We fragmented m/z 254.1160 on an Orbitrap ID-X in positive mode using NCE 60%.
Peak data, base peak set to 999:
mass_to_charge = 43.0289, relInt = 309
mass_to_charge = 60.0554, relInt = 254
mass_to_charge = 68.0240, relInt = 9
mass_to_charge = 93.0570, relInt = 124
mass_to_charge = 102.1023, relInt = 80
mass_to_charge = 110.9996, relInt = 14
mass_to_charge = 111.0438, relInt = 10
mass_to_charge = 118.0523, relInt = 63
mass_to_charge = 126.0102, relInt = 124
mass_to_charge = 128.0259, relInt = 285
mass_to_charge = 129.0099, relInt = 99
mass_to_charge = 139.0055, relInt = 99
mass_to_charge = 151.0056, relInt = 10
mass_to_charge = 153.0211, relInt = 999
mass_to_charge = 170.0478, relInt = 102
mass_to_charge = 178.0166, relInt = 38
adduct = [M+H]+
precursor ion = C11H17ClN5+
formula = C11H16ClN5
groups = aniline nitrogen, guanidine, benzene ring, aryl chloride
smiles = CC(C)N=C(N)N=C(N)Nc1ccc(Cl)cc1
name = chlorguanide
